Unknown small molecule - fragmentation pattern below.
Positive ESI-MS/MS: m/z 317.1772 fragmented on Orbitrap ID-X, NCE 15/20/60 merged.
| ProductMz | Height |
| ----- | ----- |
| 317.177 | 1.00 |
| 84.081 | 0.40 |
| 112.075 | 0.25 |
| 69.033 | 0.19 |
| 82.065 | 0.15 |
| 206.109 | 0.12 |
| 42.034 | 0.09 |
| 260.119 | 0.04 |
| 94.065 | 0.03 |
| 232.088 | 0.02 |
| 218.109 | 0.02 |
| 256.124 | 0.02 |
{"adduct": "[M+H]+", "neutral_mass": "316.1699", "formula": "C17H21FN4O", "groups": "amide, tertiary amine, benzene ring, pyrrolidine, pyrazole, aryl fluoride", "smiles": "Cc1cc(C)n(-c2ccc(NC(=O)C3CCN(C)C3)cc2F)n1"}
